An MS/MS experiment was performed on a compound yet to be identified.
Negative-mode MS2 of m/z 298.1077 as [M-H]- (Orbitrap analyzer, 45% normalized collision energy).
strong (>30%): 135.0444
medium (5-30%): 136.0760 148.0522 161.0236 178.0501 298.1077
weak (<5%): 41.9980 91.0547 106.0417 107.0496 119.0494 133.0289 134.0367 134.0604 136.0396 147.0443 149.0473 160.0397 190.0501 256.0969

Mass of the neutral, [M-H]- basis: 298.1077 + 1.0073 = 299.1150 Da
Tolerance 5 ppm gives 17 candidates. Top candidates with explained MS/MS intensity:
C11H18N5O3P +0.8 ppm, 100%
C10H14FN7O3 +2.5 ppm, 100%
C17H17NO4 -2.6 ppm, 100%
Parsimony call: C17H17NO4 (-2.6 ppm, RDBE 10) beats C11H18N5O3P, which covers the fragments equally but needs more heteroatom kinds.
So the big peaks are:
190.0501 C10H8NO3-, loss of C7H8O
178.0501 C9H8NO3-, loss of C8H8O
161.0236 C9H5O3-, loss of C8H11NO
148.0522 C9H8O2-, loss of C8H8NO2
136.0760 C8H10NO-, loss of a caffeoyl unit (C9H6O3)
135.0444 C8H7O2-, loss of C9H9NO2
107.0496 C7H7O-, loss of C10H9NO3
Q: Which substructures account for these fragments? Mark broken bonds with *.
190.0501 *CNC(=O)C=Cc1ccc(O)c(O)c1
178.0501 *NC(=O)C=Cc1ccc(O)c(O)c1
161.0236 *C(=O)C=Cc1ccc(O)c(O)c1
136.0760 *NCCc1ccc(O)cc1
How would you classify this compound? Cinnamic acids and derivatives
Best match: n-trans-caffeoyltyramine (C17H17NO4), SMILES O=C(C=Cc1ccc(O)c(O)c1)NCCc1ccc(O)cc1
